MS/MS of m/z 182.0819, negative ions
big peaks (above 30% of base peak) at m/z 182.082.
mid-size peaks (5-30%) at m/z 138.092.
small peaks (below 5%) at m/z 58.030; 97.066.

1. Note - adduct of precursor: [M-H]-
2. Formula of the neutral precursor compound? C9H13NO3
3. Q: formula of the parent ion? C9H12NO3-
4. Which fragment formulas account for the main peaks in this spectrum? 138.092 C8H12NO-, 58.030 C2H4NO-
5. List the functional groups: carboxylic acid, lactam
6. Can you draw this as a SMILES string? O=C1CC2CCC(C(=O)O)CC2N1
7. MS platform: Orbitrap ID-X
8. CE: NCE 20
